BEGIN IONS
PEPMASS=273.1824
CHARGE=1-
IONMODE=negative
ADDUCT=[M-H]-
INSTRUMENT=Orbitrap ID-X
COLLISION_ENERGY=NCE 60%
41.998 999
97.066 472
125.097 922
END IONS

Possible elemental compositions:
C13H26N2O4 (+1.5 ppm), C14H22N6 (-3.3 ppm), C16H25F3 (-4.2 ppm)
What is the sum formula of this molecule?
C13H26N2O4
What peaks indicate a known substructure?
41.998 = cyanate
Canonical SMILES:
C(CCCCCCC(=O)NCCO)C(=O)NCCO
Compound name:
Adelmidrol
